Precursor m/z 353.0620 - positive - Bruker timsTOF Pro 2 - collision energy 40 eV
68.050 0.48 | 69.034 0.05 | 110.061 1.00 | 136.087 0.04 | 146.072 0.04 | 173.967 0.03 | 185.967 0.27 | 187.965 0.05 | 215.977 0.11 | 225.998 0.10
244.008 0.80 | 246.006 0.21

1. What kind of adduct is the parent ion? [M+H]+
2. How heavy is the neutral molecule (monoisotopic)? 352.0535
3. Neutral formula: C14H17BrN4O2
4. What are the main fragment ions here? 244.008 C8H11BrN3O+; 215.977 C6H7BrN3O+; 185.967 C5H5BrN3+; 110.061 C6H8NO+; 68.050 C4H6N+
5. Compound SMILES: Cc1noc(C)c1COC1CCN(c2ncncc2Br)C1
